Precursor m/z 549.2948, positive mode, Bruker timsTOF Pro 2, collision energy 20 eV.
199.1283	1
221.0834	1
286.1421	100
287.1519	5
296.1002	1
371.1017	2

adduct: [2M+Na]+
neutral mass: 263.1521
formula: C15H21NO3
smiles: C1(C)(C)CC1C(=O)NCc1ccc(OC)c(OC)c1
